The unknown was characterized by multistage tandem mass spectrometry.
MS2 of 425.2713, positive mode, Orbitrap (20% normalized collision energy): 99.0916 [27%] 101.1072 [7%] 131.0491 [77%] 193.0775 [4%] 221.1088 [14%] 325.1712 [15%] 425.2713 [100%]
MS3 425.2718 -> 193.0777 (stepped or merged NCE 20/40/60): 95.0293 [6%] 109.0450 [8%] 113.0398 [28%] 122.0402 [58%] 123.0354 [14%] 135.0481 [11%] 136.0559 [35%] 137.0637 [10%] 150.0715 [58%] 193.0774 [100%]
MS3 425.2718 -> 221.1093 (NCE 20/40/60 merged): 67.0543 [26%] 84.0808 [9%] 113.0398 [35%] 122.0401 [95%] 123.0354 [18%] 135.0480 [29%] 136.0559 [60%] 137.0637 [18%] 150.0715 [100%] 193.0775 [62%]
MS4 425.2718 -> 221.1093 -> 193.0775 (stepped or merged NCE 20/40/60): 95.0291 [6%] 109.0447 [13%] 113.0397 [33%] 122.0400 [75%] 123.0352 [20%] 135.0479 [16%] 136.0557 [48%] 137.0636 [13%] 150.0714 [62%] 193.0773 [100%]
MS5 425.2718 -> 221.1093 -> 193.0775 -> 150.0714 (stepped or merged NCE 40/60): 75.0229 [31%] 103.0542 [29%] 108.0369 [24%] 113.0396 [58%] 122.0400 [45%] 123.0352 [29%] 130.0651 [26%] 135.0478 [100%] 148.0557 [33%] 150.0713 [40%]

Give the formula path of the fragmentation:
C25H34FN4O+ -(C15H24N2)-> C10H10FN2O+
C25H34FN4O+ -(C13H20N2)-> C12H14FN2O+ -(C2H4)-> C10H10FN2O+ -(CHNO)-> C9H9FN+
{"adduct": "[M+H]+", "formula": "C25H33FN4O", "name": "Camicinal", "smiles": "CC1CN(Cc2ccc(CC(=O)N3CCC(Nc4cccc(F)c4)CC3)cc2)CCN1"}
